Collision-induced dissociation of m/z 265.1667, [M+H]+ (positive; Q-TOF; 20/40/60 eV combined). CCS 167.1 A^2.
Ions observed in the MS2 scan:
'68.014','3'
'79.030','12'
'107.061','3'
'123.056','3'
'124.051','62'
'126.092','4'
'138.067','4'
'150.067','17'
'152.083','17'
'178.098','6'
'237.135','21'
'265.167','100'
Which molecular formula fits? C13H20N4O2. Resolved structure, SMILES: CCOc1cc(N2CC(NC3CCOC3)C2)ncn1.
